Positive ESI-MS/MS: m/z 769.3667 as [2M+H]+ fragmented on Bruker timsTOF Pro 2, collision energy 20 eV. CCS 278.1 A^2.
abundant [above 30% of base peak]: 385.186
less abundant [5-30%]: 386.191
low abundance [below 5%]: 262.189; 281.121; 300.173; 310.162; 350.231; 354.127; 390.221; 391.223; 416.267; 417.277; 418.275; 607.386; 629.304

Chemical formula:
C20H24N4O4
Which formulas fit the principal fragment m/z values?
385.186 C20H25N4O4+
